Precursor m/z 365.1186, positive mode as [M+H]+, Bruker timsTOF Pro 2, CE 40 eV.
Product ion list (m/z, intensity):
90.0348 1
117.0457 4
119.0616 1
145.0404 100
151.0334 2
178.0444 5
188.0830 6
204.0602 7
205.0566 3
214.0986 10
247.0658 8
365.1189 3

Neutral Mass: 364.1106
Formula: C18H16N6OS
Smiles: c1nc(N2CCN(C(=O)c3cnc4ccccn34)CC2)c2sccc2n1
Name: 1-{imidazo[1,2-a]pyridine-3-carbonyl}-4-{thieno[3,2-d]pyrimidin-4-yl}piperazine
